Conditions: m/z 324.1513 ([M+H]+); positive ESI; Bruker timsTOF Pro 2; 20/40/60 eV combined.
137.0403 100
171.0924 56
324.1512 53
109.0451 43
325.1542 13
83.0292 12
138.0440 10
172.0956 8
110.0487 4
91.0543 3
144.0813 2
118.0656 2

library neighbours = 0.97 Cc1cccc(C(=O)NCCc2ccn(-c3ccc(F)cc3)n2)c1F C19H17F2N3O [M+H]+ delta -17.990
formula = C19H18FN3O
fragments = 137.0403 C8H6FO+, 109.0451 C7H6F+
diagnostic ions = 109.0451 = fluorobenzyl
groups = amide, benzene ring, pyrazole, aryl fluoride
smiles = Cc1cccc(C(=O)NCCc2ccn(-c3ccccc3)n2)c1F
